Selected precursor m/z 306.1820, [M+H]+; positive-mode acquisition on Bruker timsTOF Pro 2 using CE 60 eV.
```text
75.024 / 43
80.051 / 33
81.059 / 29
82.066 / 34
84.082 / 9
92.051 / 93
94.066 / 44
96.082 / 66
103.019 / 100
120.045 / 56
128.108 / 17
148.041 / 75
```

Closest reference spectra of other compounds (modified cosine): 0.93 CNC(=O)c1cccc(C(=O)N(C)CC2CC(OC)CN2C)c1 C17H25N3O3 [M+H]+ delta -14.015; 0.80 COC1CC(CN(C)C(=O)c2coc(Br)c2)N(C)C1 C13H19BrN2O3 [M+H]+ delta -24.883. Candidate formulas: C16H23N3O3 (+2.6 ppm), C10H24N7O2P (+5.9 ppm), C11H23F4N3O2 (+6.8 ppm), C11H21F2N7O (-9.3 ppm); 15 CHNOPSFCl formulas within 10 ppm. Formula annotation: C16H23N3O3. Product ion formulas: 148.041 C8H6NO2+, 103.019 C7H3O+, 92.051 C6H6N+. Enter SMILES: COC1CC(CN(C)C(=O)c2cccc(C(N)=O)c2)N(C)C1.
